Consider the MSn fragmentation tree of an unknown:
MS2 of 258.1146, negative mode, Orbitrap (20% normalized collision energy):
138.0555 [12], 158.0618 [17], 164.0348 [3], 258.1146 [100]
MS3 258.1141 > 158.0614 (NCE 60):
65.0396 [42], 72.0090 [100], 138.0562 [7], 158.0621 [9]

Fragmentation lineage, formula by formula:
C12H17FNO4- -(C2H9FO3)-> C10H8NO-
1. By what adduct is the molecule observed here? [M-H]-
2. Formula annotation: C12H18FNO4
3. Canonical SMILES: CC(C)(C)OC(=O)N1C2CC(F)C(C2)C1C(=O)O
